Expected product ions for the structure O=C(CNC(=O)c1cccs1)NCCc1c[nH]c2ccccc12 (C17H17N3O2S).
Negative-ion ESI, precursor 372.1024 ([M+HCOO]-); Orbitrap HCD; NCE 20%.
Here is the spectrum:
peakList = [
    (44.9977,4),
    (99.0195,16),
    (242.0929,11),
    (326.0963,100)
]
